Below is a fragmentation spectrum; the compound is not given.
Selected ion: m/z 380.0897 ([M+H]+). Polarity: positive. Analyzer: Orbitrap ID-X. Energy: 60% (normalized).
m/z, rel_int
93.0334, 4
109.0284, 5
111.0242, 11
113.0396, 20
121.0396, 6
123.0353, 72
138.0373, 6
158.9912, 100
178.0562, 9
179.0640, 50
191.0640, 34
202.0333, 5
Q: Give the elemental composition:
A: C17H18FN3O2S2
Q: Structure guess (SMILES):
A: N(CCn1nc(C)c(-c2cccs2)c1C)S(=O)(=O)c1ccccc1F
